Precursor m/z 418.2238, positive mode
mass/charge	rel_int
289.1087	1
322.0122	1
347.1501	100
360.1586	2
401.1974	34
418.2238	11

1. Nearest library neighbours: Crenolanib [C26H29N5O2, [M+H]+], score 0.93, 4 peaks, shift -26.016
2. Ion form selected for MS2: [M+H]+
3. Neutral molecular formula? C24H27N5O2
4. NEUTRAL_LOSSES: H3N (ammonia) to 401.1974
5. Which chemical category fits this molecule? Aminoquinolines and derivatives
6. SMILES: c1ccc2ccc(-n3cnc4cc(OCCOC)ccc43)nc2c1N1CCC(N)CC1
7. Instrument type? Orbitrap ID-X
8. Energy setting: 30% (normalized)
